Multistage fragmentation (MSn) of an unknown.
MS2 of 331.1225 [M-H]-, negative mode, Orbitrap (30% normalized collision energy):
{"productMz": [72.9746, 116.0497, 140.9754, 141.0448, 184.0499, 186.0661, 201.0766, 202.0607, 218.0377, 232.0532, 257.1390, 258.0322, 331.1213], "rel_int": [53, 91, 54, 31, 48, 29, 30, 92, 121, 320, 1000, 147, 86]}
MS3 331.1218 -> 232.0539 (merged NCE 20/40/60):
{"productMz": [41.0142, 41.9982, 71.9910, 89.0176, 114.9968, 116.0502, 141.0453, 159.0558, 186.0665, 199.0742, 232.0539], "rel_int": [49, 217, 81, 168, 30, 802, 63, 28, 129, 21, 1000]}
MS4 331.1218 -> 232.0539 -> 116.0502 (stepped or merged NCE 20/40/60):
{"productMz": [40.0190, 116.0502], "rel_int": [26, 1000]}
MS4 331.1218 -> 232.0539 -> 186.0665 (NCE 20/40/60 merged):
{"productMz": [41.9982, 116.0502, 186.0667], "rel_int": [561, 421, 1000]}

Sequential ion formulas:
C16H19N4O2S- -(C5H9NO)-> C11H10N3OS- -(CH2S)-> C10H8N3O-
Formula	C16H20N4O2S
Smiles	CC(C)(C)NC(=O)CSc1nc(=O)c(-c2ccccc2)c(N)[nH]1
